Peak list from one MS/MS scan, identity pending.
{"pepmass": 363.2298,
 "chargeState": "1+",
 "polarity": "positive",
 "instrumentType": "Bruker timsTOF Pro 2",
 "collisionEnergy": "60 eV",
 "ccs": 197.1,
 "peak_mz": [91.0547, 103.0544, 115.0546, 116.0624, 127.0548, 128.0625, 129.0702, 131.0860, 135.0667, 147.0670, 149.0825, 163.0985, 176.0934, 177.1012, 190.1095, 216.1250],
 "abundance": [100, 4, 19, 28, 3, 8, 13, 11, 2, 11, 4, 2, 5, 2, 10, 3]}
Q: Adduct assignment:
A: [M+H]+
Q: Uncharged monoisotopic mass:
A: 362.2219
Q: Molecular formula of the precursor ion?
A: C21H27N6+
Q: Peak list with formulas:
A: 116.0624 C9H8+; 115.0546 C9H7+; 91.0547 C7H7+
Q: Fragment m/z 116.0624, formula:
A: C9H8+
Q: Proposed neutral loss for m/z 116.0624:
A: C12H19N6
Q: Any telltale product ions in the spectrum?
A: 91.0547 = benzyl/tropylium
Q: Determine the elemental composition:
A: C21H26N6
Q: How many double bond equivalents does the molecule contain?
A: 12
Q: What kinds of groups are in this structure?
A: tertiary amine; aniline nitrogen; benzene ring; piperazine; pyrazole; pyrimidine
Q: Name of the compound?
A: 1-[(2-cyclopropylphenyl)methyl]-4-{1,6-dimethyl-1H-pyrazolo[3,4-d]pyrimidin-4-yl}piperazine
Q: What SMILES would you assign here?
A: Cc1nc(N2CCN(Cc3ccccc3C3CC3)CC2)c2cnn(C)c2n1
